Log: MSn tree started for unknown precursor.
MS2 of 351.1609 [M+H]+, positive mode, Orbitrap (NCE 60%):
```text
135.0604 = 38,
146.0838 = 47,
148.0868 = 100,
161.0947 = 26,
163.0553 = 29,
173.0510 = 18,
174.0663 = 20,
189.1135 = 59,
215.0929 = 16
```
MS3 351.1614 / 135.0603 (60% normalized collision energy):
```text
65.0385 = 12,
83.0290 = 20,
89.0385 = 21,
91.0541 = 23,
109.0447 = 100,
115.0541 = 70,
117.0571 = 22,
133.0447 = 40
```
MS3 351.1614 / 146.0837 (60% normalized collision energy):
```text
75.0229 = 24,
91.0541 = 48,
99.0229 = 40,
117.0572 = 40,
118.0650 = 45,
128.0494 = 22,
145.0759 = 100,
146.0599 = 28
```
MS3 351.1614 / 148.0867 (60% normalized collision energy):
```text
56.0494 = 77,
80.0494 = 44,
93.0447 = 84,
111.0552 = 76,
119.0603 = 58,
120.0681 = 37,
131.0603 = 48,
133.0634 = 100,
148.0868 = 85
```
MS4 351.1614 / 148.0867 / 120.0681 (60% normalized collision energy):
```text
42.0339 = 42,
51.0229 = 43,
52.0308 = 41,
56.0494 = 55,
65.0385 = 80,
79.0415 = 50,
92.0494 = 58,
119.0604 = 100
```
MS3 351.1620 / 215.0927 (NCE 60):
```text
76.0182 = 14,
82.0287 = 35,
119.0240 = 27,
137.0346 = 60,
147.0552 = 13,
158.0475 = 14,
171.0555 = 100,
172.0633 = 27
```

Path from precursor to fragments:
C20H20FN4O+, minus C11H12N4O gives C9H8F+
C20H20FN4O+, minus C9H9F gives C11H11N4O+
Q: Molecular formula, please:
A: C20H19FN4O
Q: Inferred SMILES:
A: Cc1cc(C)n(-c2ccc(NC(=O)C3CC3c3ccc(F)cc3)cn2)n1
